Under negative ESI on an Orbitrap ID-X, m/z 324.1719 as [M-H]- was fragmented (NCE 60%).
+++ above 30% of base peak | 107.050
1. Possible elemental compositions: C10H25FN7O2P (+0.1 ppm), C19H23N3O2 (+0.5 ppm), C16H27ClF3N (+2.4 ppm), C13H29Cl2N5 (-2.5 ppm), C14H24ClN7 (+3.1 ppm); 13 CHNOPSFCl formulas within 5 ppm
2. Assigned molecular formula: C19H23N3O2
3. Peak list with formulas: 107.050 C7H7O-
4. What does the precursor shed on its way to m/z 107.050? C12H15N3O
5. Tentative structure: Cc1ccc(O)cc1C(=O)N1CCCC2c3ncn(C)c3CCC21
